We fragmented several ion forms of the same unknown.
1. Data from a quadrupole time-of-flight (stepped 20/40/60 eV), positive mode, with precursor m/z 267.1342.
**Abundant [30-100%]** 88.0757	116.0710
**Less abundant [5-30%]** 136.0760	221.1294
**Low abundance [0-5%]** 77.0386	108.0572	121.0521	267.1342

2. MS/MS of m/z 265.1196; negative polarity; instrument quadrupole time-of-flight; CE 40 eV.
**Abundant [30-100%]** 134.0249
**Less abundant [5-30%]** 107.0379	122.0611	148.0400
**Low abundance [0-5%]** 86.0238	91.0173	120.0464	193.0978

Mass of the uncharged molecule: 266.1269 from 267.1342 as [M+H]+; 266.1269 from 265.1196 as [M-H]-.
{"formula": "C13H18N2O4", "fragments": "from the [M-H]- precursor, 148.0400 C8H6NO2-, 134.0249 C7H4NO2-, 122.0611 C7H8NO-, 107.0379 C6H5NO-", "smiles": "CCN(CC(=O)O)CC(=O)Nc1cccc(OC)c1"}
